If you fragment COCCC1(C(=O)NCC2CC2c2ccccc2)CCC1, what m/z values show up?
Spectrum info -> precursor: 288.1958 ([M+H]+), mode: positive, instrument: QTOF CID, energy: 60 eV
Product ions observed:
large [> 30 %]: m/z 91.0549 [C7H7+]
medium [5–30 %]: m/z 116.0626 [C9H8+] 79.0545 [C6H7+] 115.0551 [C9H7+] 81.0701 [C6H9+] 98.0608 [C5H8NO+] 129.0705 [C10H9+] 131.0864 [C10H11+] 77.0388 [C6H5+] 128.0624 [C10H8+]
small [≤ 5 %]: m/z 103.0550 [C8H7+] 65.0391 [C5H5+] 127.0553 [C10H7+]
Ion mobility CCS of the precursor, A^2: 173.1
